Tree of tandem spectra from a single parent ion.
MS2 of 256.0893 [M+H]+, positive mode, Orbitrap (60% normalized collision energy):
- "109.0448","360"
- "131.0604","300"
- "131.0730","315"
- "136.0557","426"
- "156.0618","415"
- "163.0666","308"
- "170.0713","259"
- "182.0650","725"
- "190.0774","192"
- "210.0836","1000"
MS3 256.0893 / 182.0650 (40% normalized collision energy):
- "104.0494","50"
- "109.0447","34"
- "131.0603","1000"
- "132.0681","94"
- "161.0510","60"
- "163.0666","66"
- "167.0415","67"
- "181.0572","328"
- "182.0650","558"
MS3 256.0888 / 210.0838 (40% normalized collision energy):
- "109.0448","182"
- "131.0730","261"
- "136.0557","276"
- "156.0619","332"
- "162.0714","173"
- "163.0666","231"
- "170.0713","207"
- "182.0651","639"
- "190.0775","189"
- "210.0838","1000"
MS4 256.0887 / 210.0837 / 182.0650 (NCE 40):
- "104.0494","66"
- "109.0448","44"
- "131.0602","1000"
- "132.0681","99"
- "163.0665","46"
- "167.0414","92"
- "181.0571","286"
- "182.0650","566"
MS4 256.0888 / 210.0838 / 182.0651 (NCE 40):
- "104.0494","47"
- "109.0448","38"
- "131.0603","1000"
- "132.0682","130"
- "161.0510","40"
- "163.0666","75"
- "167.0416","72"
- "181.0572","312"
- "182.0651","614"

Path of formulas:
C11H12F2N3O2+, minus CH2O2 gives C10H10F2N3+, minus CH2N gives C9H8F2N2+
C11H12F2N3O2+, minus CH2O2 gives C10H10F2N3+, minus CH2N gives C9H8F2N2+
{"formula": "C11H11F2N3O2", "smiles": "Cc1cc(C(F)F)c2c(C)nn(CC(=O)O)c2n1"}
